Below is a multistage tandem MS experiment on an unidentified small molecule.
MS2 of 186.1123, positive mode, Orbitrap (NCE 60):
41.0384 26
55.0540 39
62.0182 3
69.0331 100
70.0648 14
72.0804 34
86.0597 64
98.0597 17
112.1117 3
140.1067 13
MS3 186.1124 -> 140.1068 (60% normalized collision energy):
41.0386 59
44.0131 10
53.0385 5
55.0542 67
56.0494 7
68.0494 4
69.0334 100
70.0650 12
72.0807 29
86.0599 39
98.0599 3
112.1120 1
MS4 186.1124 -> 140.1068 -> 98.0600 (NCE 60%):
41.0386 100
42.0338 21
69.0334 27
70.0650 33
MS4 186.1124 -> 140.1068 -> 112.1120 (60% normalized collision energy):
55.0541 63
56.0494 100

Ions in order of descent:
C9H16NO3+ -(CH2O2)-> C8H14NO+ -(C3H6)-> C5H8NO+
C9H16NO3+ -(CH2O2)-> C8H14NO+ -(CO)-> C7H14N+
Question: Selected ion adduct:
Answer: [M+H]+
Question: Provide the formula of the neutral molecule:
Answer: C9H15NO3
Question: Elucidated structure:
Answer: CC(C)C(C(=O)O)N1CCCC1=O
